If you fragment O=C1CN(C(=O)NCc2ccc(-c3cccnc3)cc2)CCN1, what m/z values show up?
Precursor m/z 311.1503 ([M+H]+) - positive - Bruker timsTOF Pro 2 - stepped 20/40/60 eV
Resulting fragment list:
168.081   100 <C12H10N+>
211.087   63 <C13H11N2O+>
169.088   55 <C12H11N+>
311.151   27 <C17H19N4O2+>
135.092   17 <C8H11N2+>
167.073   16 <C12H9N+>
123.092   3
156.081   2 <C11H10N+>
Collision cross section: 177.2
